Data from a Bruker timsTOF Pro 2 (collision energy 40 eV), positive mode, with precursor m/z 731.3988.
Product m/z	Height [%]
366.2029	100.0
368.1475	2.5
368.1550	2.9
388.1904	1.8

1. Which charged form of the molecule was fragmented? [2M+H]+
2. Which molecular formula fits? C19H23N7O
3. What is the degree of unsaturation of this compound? 12
